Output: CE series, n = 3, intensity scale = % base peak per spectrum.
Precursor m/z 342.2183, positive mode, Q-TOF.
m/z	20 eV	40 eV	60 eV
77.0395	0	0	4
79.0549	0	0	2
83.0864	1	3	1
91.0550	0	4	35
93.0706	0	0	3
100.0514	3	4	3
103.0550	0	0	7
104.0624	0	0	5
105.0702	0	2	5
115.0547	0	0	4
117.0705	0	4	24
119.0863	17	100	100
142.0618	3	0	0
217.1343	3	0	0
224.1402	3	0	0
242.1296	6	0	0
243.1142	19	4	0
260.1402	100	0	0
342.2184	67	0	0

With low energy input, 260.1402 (C14H18N3O2+) is the prominent product ion; with high energy input, 119.0863 (C9H11+) is.
In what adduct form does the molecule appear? [M+H]+
Identify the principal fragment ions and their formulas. 260.1402 C14H18N3O2+; 243.1142 C14H15N2O2+; 119.0863 C9H11+; 117.0705 C9H9+; 91.0550 C7H7+
Candidate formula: C20H27N3O2
Enter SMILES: Cc1ccccc1C(C)Cc1nc(CC(=O)NC2CCCCC2)no1
Record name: N-cyclohexyl-2-{5-[2-(2-methylphenyl)propyl]-1,2,4-oxadiazol-3-yl}acetamide
